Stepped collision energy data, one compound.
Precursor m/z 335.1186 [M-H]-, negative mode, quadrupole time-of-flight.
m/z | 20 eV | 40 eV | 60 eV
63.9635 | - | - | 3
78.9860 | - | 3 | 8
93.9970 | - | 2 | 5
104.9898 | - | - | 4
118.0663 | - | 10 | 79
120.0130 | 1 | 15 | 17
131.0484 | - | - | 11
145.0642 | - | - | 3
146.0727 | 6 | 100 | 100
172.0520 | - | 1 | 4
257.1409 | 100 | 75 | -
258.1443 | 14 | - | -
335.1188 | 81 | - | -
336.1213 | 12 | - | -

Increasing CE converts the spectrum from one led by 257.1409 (C14H17N4O-) to one led by 146.0727 (C8H8N3-).
{"formula": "C15H20N4O3S", "smiles": "Cc1n[nH]c2cc(NC(=O)C3CCCN(S(C)(=O)=O)C3)ccc12", "name": "1-methanesulfonyl-N-(3-methyl-1H-indazol-6-yl)piperidine-3-carboxamide"}
